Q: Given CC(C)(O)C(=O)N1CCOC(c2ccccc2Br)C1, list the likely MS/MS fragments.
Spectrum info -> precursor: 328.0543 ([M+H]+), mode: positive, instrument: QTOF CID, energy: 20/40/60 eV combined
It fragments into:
strong (>30%): 84.081 129.070 130.066 242.018 282.049 328.054
medium (5-30%): 113.060 118.065 144.081 144.093 168.965 223.012 224.007 226.005 240.002 310.044
CCS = 164.0
